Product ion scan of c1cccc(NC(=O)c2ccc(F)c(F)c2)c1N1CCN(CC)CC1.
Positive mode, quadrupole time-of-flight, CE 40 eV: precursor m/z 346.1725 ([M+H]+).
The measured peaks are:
strong (>30%): 141.015 [C7H3F2O+]
medium (5-30%): 257.090 [C15H11F2N2+] 243.074 [C14H9F2N2+] 113.021 [C6H3F2+] 127.036 271.105 [C16H13F2N2+] 175.111
weak (<5%): 133.077 190.134 [C11H16N3+] 201.127 172.088 346.174 [C19H22F2N3O+]
CCS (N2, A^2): 180.9
